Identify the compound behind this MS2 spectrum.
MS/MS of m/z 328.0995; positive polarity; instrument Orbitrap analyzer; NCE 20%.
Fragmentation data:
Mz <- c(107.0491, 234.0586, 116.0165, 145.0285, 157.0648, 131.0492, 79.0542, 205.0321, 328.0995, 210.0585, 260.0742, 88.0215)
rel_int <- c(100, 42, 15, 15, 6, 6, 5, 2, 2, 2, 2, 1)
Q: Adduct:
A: [M+H]+
Q: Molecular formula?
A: C18H17NO3S
Q: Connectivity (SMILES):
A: O=C(c1cc2ccccc2o1)N1CCSC(c2ccco2)CC1
